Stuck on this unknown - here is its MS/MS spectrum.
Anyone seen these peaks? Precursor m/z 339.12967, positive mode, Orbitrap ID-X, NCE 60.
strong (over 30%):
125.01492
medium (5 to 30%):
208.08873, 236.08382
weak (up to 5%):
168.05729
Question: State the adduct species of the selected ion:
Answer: [M+H]+
Question: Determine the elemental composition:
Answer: C17H23ClN2OS
Question: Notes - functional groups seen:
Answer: amide; tertiary amine; thioether; benzene ring; piperidine; aryl chloride
Question: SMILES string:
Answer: c1ccc(CN2CCCC(C(=O)N3CCSCC3)C2)c(Cl)c1
